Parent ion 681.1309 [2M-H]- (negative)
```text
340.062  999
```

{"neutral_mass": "341.0682", "formula": "C13H15N3O6S", "precursor_ion": "C26H29N6O12S2-", "rdbe": "8", "instrument": "Bruker timsTOF Pro 2", "collision_energy": "20 eV", "ccs": "235.7"}
